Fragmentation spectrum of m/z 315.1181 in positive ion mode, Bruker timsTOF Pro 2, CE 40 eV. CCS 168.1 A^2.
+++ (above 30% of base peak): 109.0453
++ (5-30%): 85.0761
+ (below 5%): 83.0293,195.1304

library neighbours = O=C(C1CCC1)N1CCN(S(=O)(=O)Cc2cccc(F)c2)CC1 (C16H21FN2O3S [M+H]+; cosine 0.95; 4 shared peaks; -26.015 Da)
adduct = [M+H]+
formula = C14H19FN2O3S
fragments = 109.0453 C7H6F+; 85.0761 C4H9N2+
rdbe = 6
smiles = N1(S(=O)(=O)Cc2cccc(F)c2)CCN(C(=O)CC)CC1
